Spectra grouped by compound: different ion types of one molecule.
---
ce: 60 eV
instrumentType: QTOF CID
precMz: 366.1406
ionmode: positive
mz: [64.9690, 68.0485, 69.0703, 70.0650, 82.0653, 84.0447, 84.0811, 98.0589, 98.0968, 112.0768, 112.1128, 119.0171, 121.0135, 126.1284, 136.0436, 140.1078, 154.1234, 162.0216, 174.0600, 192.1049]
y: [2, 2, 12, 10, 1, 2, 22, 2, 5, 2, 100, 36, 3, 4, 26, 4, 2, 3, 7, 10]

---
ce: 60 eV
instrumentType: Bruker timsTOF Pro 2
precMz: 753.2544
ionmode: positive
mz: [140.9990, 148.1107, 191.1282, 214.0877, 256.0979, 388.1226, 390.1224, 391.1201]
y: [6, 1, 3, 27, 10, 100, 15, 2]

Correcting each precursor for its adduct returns 365.1333 from 366.1406 as [M+H]+, 365.1326 from 753.2544 as [2M+Na]+.
{"formula": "C15H27NO5S2", "fragments": "from the [M+H]+ precursor, 136.0436 C4H10NO2S+; 119.0171 C4H7O2S+; 112.1128 C7H14N+; 84.0811 C5H10N+; 69.0703 C5H9+", "smiles": "CCCCN(C(=O)CS(=O)(=O)C1CCCC1)C1CCS(=O)(=O)C1"}
